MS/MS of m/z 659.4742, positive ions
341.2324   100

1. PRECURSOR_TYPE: [2M+Na]+
2. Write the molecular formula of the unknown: C18H30N4O
3. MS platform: Bruker timsTOF Pro 2
4. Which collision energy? 20/40/60 eV combined
5. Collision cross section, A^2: 255.3
